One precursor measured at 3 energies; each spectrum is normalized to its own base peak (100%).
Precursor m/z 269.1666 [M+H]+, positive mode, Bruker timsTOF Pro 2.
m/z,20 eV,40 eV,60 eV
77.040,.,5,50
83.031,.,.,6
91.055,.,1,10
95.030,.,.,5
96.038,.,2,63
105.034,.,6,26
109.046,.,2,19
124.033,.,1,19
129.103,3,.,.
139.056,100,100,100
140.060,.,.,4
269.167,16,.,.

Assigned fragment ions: 139.056 C8H8FO+, 124.033 C7H5FO+, 109.046 C7H6F+, 96.038 C6H5F+. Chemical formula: C14H21FN2O2. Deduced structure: COc1ccc(CN2CCN(CCO)CC2)cc1F.
